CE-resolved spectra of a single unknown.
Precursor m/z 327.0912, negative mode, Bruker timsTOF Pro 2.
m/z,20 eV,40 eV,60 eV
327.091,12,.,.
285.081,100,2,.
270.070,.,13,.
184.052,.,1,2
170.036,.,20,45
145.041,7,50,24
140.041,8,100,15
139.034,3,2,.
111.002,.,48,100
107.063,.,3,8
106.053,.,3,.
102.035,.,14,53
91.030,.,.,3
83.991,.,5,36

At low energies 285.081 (C14H13N4OS-) dominates the spectrum; 111.002 (C4H3N2S-) does so at high energies.
- State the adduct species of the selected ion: [M-H]-
- what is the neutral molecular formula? C16H16N4O2S
- Give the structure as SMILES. CCCc1cnc(NC(=O)c2ccccc2-c2nnc(C)o2)s1
